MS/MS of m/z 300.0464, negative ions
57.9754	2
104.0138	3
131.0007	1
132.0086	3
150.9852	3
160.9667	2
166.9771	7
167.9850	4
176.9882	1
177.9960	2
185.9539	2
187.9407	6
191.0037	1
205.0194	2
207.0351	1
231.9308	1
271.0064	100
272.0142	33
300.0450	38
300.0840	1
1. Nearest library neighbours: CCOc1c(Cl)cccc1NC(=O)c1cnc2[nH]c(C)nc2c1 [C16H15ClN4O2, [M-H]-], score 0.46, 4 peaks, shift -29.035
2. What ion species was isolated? [M-H]-
3. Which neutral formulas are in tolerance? C13H16ClNO3S (-0.9 ppm), C14H9ClFN5 (+2.1 ppm), C10H14ClF2NO5 (+2.7 ppm), C12H5F2N7O (+4.4 ppm); 27 CHNOPSFCl formulas within 5 ppm
4. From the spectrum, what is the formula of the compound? C13H16ClNO3S
5. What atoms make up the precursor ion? C13H15ClNO3S-
6. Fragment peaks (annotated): 272.0142 C11H11ClNO3S-; 271.0064 C11H10ClNO3S-
7. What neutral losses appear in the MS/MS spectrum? C2H4 (ethylene) to 272.0142
8. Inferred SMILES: CCOc1cc(C(=S)N2CCOCC2)cc(Cl)c1O
9. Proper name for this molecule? 2-chloro-6-ethoxy-4-(4-morpholinylcarbothioyl)phenol
10. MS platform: Orbitrap ID-X, MSn scans merged into one pseudo-MS2
11. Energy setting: merged NCE 20/30/40/60
